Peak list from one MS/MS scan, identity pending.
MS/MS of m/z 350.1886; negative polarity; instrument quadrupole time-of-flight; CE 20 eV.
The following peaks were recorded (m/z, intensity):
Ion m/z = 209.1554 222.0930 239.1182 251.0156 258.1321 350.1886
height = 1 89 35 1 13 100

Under [M-H]-, neutral M equals 350.1886 + 1.0073 = 351.1959 Da.
Mass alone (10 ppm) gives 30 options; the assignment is C21H25N3O2, error +3.4 ppm, RDBE 11.
Formulas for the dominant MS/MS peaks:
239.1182 C15H15N2O-, loss of C6H9NO
222.0930 C15H12NO-, loss of C6H12N2O
Compound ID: N,3-diphenyl-2-[2-(pyrrolidin-2-yl)acetamido]propanamide; molecular formula C21H25N3O2; SMILES N1CCCC1CC(=O)NC(Cc1ccccc1)C(=O)Nc1ccccc1
